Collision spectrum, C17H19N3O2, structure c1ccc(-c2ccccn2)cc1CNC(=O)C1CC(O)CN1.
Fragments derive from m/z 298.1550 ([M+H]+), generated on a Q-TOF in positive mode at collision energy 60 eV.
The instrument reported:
(168.082 100) (167.075 21) (157.003 9) (186.126 3)
